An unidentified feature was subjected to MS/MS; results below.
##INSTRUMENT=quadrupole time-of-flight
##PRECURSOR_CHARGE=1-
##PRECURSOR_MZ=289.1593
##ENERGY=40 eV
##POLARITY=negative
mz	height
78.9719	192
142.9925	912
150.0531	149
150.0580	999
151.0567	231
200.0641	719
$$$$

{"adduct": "[M-H]-", "formula": "C13H26N2O3S", "smiles": "CC(C)(C)CS(=O)(=O)NC1CC(=O)N(C(C)(C)C)C1"}
